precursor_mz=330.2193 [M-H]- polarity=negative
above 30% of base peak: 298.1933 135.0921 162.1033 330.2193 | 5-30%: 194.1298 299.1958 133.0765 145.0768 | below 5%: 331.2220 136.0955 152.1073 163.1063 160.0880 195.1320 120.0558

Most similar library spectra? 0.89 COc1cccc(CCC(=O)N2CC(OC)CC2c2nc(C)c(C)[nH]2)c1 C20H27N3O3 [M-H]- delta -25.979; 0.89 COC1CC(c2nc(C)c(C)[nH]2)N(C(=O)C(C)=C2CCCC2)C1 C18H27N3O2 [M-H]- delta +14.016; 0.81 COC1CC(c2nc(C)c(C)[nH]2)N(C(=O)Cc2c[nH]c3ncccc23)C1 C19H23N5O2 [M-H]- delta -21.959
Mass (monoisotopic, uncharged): 331.2260
Which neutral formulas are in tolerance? C12H29N9S (-0.3 ppm), C19H29N3O2 (+1.8 ppm), C16H30F5N (-9.9 ppm), C15H25N9 (+9.9 ppm); 14 CHNOPSFCl formulas within 10 ppm
Write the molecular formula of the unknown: C19H29N3O2
Major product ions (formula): 298.1933 C18H24N3O-, 162.1033 C9H12N3-, 135.0921 C8H11N2-
Does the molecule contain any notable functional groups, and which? amide, methoxy, pyrrolidine, imidazole
Connectivity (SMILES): COC1CC(c2nc(C)c(C)[nH]2)N(C(=O)C=C2CCC(C)CC2)C1
Name: 1-[(2S,4R)-2-(4,5-dimethyl-1H-imidazol-2-yl)-4-methoxypyrrolidin-1-yl]-2-(4-methylcyclohexylidene)ethan-1-one
Instrument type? Bruker timsTOF Pro 2
Which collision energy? 20/40/60 eV combined
Collision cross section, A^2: 185.9
